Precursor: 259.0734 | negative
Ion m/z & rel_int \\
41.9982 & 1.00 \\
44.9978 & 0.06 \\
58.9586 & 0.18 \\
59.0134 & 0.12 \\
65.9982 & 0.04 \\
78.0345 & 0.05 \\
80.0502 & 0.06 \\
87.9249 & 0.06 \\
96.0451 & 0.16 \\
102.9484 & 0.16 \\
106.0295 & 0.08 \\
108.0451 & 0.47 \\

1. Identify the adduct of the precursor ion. [M-H]-
2. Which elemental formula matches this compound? C10H13FN2O5
3. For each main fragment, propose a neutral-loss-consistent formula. 59.0134 C2H3O2-; 41.9982 CNO-
4. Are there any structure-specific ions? 41.9982 = cyanate
5. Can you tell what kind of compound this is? Pyrimidine 2-deoxyribonucleosides
6. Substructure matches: alcohol; pyrimidine
7. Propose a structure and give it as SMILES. CC1(F)C(O)C(CO)OC1n1ccc(=O)[nH]c1=O
8. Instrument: Orbitrap ID-X
9. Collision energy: NCE 60
